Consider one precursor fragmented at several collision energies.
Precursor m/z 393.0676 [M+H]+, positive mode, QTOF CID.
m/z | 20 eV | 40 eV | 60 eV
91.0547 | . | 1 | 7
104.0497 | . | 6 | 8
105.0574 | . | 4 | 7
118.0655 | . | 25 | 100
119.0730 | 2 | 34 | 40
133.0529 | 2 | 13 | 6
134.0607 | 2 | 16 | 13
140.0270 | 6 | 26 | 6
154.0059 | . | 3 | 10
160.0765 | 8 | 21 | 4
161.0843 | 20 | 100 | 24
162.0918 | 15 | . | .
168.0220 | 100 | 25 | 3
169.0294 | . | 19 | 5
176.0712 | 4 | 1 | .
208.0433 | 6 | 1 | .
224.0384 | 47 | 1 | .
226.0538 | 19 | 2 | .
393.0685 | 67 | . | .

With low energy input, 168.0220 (C8H7ClNO+) is the prominent product ion; with high energy input, 118.0655 (C8H8N+) is.
{"fragments": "226.0538 C10H12NO3S+; 224.0384 C10H10NO3S+; 168.0220 C8H7ClNO+; 162.0918 C10H12NO+; 160.0765 C10H10NO+; 140.0270 C7H7ClN+; 134.0607 C8H8NO+; 119.0730 C8H9N+", "formula": "C18H17ClN2O4S", "smiles": "CC(=O)N1CCc2cc(S(=O)(=O)N3CCOc4c(Cl)cccc43)ccc21"}
